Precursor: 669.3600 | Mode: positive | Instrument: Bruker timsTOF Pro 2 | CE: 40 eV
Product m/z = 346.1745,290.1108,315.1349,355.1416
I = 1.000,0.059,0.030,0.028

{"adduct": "[2M+Na]+", "formula": "C16H25N3O4", "smiles": "CC(C)(C)c1noc(CCCC(=O)N2CCCC2CC(=O)O)n1"}
